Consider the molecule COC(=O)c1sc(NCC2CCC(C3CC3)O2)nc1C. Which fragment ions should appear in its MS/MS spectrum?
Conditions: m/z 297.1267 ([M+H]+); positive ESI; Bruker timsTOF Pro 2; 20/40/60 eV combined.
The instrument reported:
77.039:7 79.055:16 81.070:10 91.055:4 126.002:3 141.012:4 153.013:3 158.028:7 173.039:13 185.039:30 197.039:5 211.054:8 215.049:8 223.054:3 279.116:17 297.127:100
CCS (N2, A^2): 166.4
